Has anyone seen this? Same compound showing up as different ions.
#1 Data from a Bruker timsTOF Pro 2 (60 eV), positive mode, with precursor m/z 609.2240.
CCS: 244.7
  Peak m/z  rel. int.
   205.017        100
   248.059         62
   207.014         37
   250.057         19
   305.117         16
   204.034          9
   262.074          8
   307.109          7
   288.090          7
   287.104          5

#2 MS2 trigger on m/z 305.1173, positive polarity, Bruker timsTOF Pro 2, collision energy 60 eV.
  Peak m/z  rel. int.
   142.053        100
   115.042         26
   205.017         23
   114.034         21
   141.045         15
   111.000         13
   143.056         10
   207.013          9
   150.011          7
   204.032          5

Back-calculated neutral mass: 304.1084 from 609.2240 as [2M+H]+, 304.1100 from 305.1173 as [M+H]+.
FORMULA: C15H17ClN4O
FRAGMENTS: from the [M+H]+ precursor, 205.017 C10H6ClN2O+, 204.032 C10H7ClN3+, 142.053 C9H6N2+, 141.045 C9H5N2+, 111.000 C6H4Cl+
SMILES: CC1CNCCN1C(=O)c1ccn(-c2ccccc2Cl)n1
NAME: 1-[1-(2-chlorophenyl)-1H-pyrazole-3-carbonyl]-2-methylpiperazine
